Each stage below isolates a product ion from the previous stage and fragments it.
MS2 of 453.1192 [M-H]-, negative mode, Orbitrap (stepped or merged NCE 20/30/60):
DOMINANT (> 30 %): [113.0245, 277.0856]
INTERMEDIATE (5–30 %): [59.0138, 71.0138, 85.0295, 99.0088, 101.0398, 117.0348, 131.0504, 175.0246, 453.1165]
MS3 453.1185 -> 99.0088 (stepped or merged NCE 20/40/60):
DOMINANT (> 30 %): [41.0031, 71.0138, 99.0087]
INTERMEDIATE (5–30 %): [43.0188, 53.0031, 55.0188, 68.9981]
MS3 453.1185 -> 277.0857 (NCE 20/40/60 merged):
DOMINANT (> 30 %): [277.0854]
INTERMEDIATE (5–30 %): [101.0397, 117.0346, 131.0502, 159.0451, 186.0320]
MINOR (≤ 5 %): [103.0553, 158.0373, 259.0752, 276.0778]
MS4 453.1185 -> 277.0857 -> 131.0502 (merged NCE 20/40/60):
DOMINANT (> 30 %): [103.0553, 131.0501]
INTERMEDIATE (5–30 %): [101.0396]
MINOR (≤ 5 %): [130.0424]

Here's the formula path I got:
C24H21O9- -(C20H18O6)-> C4H3O3-
C24H21O9- -(C6H8O6)-> C18H13O3-
Q: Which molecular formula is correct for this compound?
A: C24H22O9
Q: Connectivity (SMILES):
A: O=C(O)C1OC(Oc2c(-c3ccccc3)cc(O)c(-c3ccccc3)c2O)C(O)C(O)C1O
Q: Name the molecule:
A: Echoside C
